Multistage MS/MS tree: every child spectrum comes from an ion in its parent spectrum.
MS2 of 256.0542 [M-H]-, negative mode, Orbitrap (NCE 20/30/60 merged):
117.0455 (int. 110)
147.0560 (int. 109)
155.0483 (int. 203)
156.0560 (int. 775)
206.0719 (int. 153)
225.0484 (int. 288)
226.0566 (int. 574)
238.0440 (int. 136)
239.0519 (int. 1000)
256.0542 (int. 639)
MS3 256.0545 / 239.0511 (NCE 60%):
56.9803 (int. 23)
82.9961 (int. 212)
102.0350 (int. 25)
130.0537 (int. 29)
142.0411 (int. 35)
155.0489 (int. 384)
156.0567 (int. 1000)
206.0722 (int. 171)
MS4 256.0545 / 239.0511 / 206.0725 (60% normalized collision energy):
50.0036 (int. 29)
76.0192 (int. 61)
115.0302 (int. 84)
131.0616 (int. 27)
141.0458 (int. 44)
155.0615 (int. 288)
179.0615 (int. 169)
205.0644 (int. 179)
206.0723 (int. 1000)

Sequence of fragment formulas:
C13H10N3OS-, minus HO gives C13H9N3S-, minus HS gives C13H8N3-
Formula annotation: C13H11N3OS. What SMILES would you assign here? ON=C(Cc1nc2ccccc2[nH]1)c1cccs1.
